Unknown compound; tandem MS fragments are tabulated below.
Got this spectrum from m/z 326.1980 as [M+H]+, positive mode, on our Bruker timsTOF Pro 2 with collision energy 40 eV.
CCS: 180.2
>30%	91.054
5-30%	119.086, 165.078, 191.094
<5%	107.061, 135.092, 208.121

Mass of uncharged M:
325.1903
Composition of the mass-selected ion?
C18H24N5O+
Major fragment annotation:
208.121 C9H14N5O+; 191.094 C9H11N4O+; 165.078 C7H9N4O+; 119.086 C9H11+; 91.054 C7H7+
Suggest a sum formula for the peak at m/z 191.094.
C9H11N4O+
Q: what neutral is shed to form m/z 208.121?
C9H10
Diagnostic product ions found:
91.054 = benzyl/tropylium
Deduce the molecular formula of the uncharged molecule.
C18H23N5O
Total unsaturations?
10
Detected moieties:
amide; tertiary amine; aniline nitrogen; benzene ring; piperazine
Structure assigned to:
6-[4-(1-phenylpropyl)piperazin-1-yl]pyridazine-3-carboxamide
Annotation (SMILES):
CCC(c1ccccc1)N1CCN(c2ccc(C(N)=O)nn2)CC1
